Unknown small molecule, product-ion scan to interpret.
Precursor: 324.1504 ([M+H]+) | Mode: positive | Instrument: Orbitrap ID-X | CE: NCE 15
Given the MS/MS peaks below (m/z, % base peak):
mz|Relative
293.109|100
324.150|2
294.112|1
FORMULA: C19H18FN3O
GROUPS: lactam; secondary amine; benzene ring; indole; aryl fluoride
NAME: Rucaparib
SMILES: CNCc1ccc(-c2[nH]c3cc(F)cc4c3c2CCNC4=O)cc1
